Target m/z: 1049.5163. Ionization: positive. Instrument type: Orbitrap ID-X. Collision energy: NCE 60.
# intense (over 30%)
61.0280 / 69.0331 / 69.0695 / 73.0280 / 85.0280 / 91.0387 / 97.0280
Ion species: [M+H]+
Monoisotopic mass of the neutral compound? 1048.5090
Give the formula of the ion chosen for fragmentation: C50H81O23+
Peak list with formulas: 97.0280 C5H5O2+, 85.0280 C4H5O2+, 69.0695 C5H9+
Which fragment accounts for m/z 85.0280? C4H5O2+
Which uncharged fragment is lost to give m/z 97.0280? C45H76O21
Which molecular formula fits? C50H80O23
rdbe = 11
Assign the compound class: Steroids and steroid derivatives
State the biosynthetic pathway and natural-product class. Terpenoids / Steroids / Spirostane steroids
Q: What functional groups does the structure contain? ketone; alcohol; glycoside; steroid-type tetracycle
Name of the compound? Terrestrosin D
Please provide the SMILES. CC1CCC2(OC1)OC1CC3C4CCC5CC(OC6OC(CO)C(OC7OC(CO)C(O)C(OC8OCC(O)C(O)C8O)C7OC7OC(CO)C(O)C(O)C7O)C(O)C6O)CCC5(C)C4CC(=O)C3(C)C1C2C
